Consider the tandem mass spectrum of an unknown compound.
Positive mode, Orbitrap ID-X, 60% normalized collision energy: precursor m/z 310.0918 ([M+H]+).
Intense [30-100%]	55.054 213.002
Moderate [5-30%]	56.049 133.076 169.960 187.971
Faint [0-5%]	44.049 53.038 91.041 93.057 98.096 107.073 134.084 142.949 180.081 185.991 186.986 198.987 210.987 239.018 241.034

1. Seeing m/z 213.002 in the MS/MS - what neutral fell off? C6H11N
2. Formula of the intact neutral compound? C14H20BrN3
3. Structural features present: tertiary amine, aniline nitrogen, pyridine, piperazine, aryl bromide
4. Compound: 1-(5-Bromo-6-methylpyridin-2-yl)-4-(cyclopropylmethyl)piperazine
5. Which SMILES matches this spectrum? Cc1nc(N2CCN(CC3CC3)CC2)ccc1Br
